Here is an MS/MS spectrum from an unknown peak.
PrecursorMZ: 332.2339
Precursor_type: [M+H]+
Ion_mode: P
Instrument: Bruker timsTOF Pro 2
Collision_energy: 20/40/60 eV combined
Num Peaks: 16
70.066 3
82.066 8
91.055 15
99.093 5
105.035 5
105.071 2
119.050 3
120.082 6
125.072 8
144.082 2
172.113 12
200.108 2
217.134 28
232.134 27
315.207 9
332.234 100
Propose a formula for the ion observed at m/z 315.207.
C19H27N2O2+
Elemental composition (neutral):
C19H29N3O2
Please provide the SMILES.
CC1CN(Cc2ccc(C(=O)N3CCCC(N)C3)cc2)CC(C)O1
Name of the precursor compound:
1-{4-[(2,6-dimethylmorpholin-4-yl)methyl]benzoyl}piperidin-3-amine
